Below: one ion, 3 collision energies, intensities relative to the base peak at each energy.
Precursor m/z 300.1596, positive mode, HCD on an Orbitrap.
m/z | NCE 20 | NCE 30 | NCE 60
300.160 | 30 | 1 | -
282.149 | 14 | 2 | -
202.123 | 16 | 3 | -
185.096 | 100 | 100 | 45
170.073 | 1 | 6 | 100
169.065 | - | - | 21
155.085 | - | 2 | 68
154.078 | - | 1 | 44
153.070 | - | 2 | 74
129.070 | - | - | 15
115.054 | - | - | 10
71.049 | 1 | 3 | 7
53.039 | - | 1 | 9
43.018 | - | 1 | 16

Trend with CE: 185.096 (C13H13O+) dominant early, 170.073 (C12H10O+) dominant late.
Adduct	[M+H]+
Fragments	282.149 C18H20NO2+; 202.123 C13H16NO+; 185.096 C13H13O+; 170.073 C12H10O+; 169.065 C12H9O+; 155.085 C12H11+; 154.078 C12H10+; 153.070 C12H9+
Formula	C18H21NO3
Smiles	c1(OC)ccc2ccccc2c1CCNC(=O)C1CC(O)C1
